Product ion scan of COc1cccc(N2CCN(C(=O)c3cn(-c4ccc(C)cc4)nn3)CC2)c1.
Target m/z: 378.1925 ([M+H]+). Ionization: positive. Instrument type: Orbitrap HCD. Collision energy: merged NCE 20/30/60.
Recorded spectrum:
large (over 30%): m/z 160.075
medium (5 to 30%): m/z 91.054 117.057 130.065 132.081 158.060 191.118 193.133 217.097
small (up to 5%): m/z 56.049 118.065 131.073 134.060 136.075 159.068 162.091 219.113 243.113 307.144 378.192
